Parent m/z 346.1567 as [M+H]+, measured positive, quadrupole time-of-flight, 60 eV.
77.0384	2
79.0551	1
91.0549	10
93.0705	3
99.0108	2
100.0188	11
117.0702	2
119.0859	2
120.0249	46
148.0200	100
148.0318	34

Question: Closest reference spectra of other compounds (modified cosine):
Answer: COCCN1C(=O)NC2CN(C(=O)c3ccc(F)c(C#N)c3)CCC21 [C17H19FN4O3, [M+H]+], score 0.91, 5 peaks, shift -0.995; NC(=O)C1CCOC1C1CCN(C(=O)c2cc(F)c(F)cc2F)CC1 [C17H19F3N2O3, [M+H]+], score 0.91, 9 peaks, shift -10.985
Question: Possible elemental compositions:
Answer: C11H26ClFN5O2P (-0.7 ppm), C18H20FN3O3 (+1.6 ppm), C21H19N3O2 (+4.9 ppm), C18H20F5N (-6.3 ppm); 59 CHNOPSFCl formulas within 10 ppm
Question: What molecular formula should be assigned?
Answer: C18H20FN3O3
Question: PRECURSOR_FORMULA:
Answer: C18H21FN3O3+
Question: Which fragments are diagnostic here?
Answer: 77.0384 = phenyl
Question: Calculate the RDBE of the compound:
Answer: 10
Question: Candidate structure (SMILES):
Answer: C1CC(C2CCN(C(=O)c3ccc(F)c(C#N)c3)CC2)OC1C(N)=O
